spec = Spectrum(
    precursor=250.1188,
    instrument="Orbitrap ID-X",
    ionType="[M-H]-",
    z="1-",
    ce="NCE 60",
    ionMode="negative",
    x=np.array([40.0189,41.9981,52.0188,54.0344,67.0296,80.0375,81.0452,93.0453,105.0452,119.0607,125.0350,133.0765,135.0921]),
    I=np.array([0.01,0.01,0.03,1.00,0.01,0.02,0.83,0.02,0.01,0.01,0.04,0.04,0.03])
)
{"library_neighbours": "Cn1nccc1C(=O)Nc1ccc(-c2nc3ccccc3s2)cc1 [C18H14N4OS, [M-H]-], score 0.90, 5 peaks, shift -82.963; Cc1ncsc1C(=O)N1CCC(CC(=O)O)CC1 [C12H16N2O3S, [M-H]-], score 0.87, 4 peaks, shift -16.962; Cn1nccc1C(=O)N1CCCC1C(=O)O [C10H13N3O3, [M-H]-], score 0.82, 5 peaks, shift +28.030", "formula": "C12H17N3O3", "rdbe": "6", "groups": "carboxylic acid; lactam; pyrazole", "smiles": "CCN1C(=O)CCC(C(=O)O)C1c1ccnn1C"}
